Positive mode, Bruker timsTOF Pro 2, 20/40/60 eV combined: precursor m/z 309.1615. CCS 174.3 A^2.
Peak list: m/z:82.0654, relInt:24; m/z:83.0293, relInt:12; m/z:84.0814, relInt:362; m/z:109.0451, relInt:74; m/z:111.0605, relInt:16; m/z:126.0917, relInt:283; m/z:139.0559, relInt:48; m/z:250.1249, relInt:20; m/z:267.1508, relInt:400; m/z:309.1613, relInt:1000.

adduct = [M+H]+
formula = C16H21FN2O3
fragments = 267.1508 C14H20FN2O2+, 126.0917 C7H12NO+, 84.0814 C5H10N+
groups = amide, benzene ring, piperidine, aryl fluoride
smiles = CC(=O)N1CCC(NC(=O)COc2ccc(C)c(F)c2)CC1
